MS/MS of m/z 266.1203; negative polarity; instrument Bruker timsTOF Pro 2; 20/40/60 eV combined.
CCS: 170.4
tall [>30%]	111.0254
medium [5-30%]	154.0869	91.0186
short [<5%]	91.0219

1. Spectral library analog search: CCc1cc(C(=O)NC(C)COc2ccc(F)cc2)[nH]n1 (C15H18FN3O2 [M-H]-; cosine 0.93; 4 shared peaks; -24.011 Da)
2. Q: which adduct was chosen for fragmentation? [M-H]-
3. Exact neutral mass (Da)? 267.1271
4. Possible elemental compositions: C14H18FNO3 (+1.9 ppm), C11H19F2NO4 (-2.4 ppm), C9H22ClN5S (-3.2 ppm), C12H18ClN5 (+9.4 ppm); 16 CHNOPSFCl formulas within 10 ppm
5. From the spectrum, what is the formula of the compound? C14H18FNO3
6. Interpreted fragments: 154.0869 C8H12NO2-, 111.0254 C6H4FO-, 91.0186 C6H3O-
7. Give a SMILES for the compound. CC(C(=O)O)N1CCC(Oc2ccc(F)cc2)CC1
